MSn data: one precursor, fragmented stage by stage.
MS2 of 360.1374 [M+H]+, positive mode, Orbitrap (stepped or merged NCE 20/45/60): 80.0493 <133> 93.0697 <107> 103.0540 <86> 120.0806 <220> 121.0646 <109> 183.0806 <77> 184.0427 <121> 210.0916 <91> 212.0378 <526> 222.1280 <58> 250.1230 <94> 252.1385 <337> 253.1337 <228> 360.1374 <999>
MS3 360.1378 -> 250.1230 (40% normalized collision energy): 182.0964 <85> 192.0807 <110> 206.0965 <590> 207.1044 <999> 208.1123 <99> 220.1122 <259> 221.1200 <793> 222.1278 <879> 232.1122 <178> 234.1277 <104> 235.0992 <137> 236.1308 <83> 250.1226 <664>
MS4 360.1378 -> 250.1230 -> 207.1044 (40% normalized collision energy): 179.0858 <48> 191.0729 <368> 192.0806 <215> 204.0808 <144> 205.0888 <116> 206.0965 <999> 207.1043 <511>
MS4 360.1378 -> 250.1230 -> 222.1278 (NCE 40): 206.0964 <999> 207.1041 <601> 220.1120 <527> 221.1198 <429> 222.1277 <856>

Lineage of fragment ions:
C18H22N3O3S+ -(CH6N2O2S)-> C17H16NO+ -(C2H3O)-> C15H13N+
C18H22N3O3S+ -(CH6N2O2S)-> C17H16NO+ -(CO)-> C16H16N+
Q: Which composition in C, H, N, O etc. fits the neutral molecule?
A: C18H21N3O3S
Q: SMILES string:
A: Cc1cc(S(N)(=O)=O)cc(C(=O)N2CCCC2c2ccncc2)c1C
